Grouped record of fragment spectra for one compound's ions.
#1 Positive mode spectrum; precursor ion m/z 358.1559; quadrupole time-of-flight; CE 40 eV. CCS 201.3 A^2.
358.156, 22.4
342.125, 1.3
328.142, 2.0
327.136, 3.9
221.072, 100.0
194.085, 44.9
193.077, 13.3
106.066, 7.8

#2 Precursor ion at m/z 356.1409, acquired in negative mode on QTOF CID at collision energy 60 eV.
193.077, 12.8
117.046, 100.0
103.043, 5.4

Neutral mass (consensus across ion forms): 357.1486 from 358.1559 as [M+H]+; 357.1482 from 356.1409 as [M-H]-
FORMULA	C22H19N3O2
FRAGMENTS	from the [M-H]- precursor, 193.077 C13H9N2-, 117.046 C7H5N2-, 103.043 C7H5N-
SMILES	COCc1ccc(NC(=O)c2ccc(-n3cnc4ccccc43)cc2)cc1
